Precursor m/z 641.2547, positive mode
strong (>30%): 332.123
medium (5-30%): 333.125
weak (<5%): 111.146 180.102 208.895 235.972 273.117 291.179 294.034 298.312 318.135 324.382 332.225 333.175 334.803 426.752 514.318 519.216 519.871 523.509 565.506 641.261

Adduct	[2M+Na]+
Formula	C14H19N3O5
Fragments	332.123 C14H19N3NaO5+
Smiles	Cn1c(=O)[nH]cc(C(=O)N2CCCC(CCC(=O)O)C2)c1=O
Name	3-[1-(3-methyl-2,4-dioxo-1,2,3,4-tetrahydropyrimidine-5-carbonyl)piperidin-3-yl]propanoic acid
Instrument	Bruker timsTOF Pro 2
Collision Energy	20/40/60 eV combined
Ccs	287.0
